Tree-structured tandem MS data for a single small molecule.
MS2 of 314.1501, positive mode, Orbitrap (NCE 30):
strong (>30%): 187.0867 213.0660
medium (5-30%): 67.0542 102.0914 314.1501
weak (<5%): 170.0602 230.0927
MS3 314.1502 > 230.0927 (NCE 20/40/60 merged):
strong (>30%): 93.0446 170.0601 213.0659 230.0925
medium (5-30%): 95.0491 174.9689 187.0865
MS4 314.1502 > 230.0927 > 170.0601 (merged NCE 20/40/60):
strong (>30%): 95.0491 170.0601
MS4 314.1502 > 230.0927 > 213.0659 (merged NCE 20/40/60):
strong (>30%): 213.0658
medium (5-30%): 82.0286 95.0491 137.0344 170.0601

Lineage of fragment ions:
C17H20N3O3+ -(C5H8O)-> C12H12N3O2+ -(CH4N2O)-> C11H8NO+
C17H20N3O3+ -(C5H8O)-> C12H12N3O2+ -(H3N)-> C12H9N2O2+
1. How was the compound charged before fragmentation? [M+H]+
2. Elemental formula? C17H19N3O3
3. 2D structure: O=C(NCC1CC(O)C1)Nc1cccc(Oc2ccccc2)n1
4. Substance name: 1-(6-phenoxypyridin-2-yl)-3-{[(1r,3r)-3-hydroxycyclobutyl]methyl}urea
